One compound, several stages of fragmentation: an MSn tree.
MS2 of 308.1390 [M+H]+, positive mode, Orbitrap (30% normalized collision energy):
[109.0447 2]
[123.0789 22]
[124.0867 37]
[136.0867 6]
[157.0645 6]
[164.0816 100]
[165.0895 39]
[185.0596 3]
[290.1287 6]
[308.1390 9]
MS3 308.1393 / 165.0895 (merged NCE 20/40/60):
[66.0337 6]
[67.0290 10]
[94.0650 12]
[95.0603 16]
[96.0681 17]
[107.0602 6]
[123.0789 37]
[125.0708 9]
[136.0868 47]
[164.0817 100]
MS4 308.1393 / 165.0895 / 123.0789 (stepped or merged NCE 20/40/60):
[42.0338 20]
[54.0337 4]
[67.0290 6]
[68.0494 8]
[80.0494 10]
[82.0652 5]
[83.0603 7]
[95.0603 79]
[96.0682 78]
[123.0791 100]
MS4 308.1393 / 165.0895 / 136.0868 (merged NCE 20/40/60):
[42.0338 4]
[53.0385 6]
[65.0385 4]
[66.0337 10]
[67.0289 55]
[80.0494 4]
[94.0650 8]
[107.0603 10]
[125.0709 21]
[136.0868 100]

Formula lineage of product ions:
C18H18N3O2+, minus C10H7O gives C8H11N3O+, minus C2H2O gives C6H9N3+
C18H18N3O2+, minus C10H7O gives C8H11N3O+, minus CHO gives C7H10N3+
1. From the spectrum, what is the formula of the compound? C18H17N3O2
2. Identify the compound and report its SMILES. Cc1cc(C)nc(NC(=O)COc2ccc3ccccc3c2)n1
